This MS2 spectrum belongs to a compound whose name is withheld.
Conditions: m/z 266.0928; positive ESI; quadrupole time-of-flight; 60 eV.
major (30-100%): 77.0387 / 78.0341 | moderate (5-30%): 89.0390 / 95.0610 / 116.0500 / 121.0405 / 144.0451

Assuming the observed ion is [M+H]+, M is 266.0928 - 1.0073 = 265.0855 Da.
The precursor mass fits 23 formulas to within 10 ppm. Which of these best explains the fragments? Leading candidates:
C8H11N9S -1.1 ppm, 100%
C15H11N3O2 +1.5 ppm, 100%
C10H12ClN7 +4.7 ppm, 100%
Both C15H11N3O2 and C8H11N9S annotate the same product ions, yet the formula is C15H11N3O2 (+1.5 ppm, RDBE 12).
Key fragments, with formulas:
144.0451 C9H6NO+, loss of C6H6N2O
121.0405 C6H5N2O+, loss of C9H7NO
116.0500 C8H6N+, loss of C7H6N2O2
95.0610 C5H7N2+, loss of C10H5NO2
78.0341 C5H4N+, loss of C10H8N2O2
77.0387 C6H5+, loss of C9H7N3O2; phenyl
Structural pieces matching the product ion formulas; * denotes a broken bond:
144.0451 *c1cc(-c2ccccc2)no1
121.0405 *C(=O)Nc1ccccn1
95.0610 *Nc1ccccn1
78.0341 *c1ccccn1
Our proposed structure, O=C(Nc1ccccn1)c1cc(-c2ccccc2)no1, matches the formula C15H11N3O2.
